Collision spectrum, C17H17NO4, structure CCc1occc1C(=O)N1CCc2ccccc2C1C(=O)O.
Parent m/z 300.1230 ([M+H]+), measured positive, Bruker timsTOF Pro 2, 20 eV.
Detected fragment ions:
m/z	RA	ion
123.0448	100	C7H7O2+
132.0816	17	C9H10N+
254.1183	5	C16H16NO2+
CCS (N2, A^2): 165.6
